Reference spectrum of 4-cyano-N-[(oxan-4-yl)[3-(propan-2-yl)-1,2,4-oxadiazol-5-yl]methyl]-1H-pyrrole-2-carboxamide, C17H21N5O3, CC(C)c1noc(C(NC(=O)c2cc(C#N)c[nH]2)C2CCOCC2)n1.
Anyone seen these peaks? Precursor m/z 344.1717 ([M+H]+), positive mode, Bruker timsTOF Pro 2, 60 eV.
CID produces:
       peak        mass  norm. int.
          1      67.055         208
          2      79.055         195
          3      84.081          99
          4      91.030         207
          5      96.082         120
          6      97.066         999
          7     114.092         274
          8     119.025         402
